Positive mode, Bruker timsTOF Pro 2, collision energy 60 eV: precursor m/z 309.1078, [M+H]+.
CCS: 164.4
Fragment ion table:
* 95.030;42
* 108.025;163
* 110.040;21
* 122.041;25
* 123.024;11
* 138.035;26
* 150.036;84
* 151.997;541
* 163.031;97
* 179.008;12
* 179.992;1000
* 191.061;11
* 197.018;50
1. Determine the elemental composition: C15H17FN2O2S
2. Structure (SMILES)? O1CCC(CSc2nc3ccc(F)cc3c(=O)n2CC)C1
3. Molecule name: 3-ethyl-6-fluoro-2-{[(oxolan-3-yl)methyl]sulfanyl}-3,4-dihydroquinazolin-4-one
